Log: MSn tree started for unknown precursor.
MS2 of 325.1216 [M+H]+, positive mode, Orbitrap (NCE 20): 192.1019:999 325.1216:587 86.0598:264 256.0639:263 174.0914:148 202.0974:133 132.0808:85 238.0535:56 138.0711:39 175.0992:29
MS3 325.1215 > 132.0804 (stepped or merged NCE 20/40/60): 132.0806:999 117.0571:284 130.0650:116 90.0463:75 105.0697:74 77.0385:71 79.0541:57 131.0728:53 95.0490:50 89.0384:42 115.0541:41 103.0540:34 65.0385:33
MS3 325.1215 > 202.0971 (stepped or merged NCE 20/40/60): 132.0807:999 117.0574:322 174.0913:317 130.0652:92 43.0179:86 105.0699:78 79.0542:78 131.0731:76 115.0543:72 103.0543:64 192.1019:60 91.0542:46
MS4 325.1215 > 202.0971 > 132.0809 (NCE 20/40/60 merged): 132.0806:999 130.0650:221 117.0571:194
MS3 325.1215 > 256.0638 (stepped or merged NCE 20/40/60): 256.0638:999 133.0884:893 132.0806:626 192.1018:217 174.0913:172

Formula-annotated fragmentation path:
C15H21N2O4S+ -(C6H11NO4S)-> C9H10N+
{"formula": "C15H20N2O4S", "smiles": "CC(=O)N1CCc2cc(C)c(S(=O)(=O)N3CCOCC3)cc21", "name": "1-[5-METHYL-6-(MORPHOLINE-4-SULFONYL)-2,3-DIHYDRO-1H-INDOL-1-YL]ETHAN-1-ONE"}
